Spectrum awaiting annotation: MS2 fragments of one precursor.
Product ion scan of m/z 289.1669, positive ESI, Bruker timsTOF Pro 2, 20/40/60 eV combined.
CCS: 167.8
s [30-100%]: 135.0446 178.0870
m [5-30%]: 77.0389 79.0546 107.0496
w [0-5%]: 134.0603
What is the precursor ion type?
[M+H]+
Molecular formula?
C15H20N4O2
SMILES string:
Cc1cccc(C(=O)NCCn2cnnc2C(C)C)c1O
